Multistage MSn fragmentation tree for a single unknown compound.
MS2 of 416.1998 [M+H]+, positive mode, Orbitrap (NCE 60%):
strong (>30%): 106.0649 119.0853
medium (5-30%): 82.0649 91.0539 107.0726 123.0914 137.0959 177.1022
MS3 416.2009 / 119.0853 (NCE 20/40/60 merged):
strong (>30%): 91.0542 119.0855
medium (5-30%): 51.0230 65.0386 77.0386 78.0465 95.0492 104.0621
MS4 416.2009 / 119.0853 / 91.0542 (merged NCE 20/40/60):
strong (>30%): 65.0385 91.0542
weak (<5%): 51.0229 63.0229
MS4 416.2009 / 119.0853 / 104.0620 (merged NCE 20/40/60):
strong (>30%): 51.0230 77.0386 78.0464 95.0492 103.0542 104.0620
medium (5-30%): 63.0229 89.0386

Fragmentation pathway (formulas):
C22H30N3O3S+, minus C13H19N3O3S gives C9H11+, minus C2H4 gives C7H7+
C22H30N3O3S+, minus C13H19N3O3S gives C9H11+, minus CH3 gives C8H8+
- From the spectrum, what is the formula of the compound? C22H29N3O3S
- Report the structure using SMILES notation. c1(C)cc(C)cc(C)c1S(=O)(=O)N1CCC(C(=O)NCc2ccc(C)nc2)CC1
